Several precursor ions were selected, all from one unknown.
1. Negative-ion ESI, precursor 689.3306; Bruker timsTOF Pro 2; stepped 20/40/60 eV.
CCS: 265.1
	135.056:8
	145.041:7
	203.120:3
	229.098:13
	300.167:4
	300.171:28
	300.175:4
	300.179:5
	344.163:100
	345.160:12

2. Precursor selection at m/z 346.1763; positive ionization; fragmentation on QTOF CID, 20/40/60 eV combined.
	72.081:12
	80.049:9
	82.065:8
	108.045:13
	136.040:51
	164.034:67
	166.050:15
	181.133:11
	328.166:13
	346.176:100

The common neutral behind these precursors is 345.1689 from 689.3306 as [2M-H]-, 345.1690 from 346.1763 as [M+H]+.
1. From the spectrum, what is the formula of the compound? C18H23N3O4
2. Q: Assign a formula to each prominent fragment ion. from the [M+H]+ precursor, 328.166 C18H22N3O3+; 166.050 C8H8NO3+; 164.034 C8H6NO3+; 136.040 C7H6NO2+; 108.045 C6H6NO+
3. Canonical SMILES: Cc1ncc(C(=O)O)cc1C(=O)N1CCC(C(=O)N2CCCC2)CC1
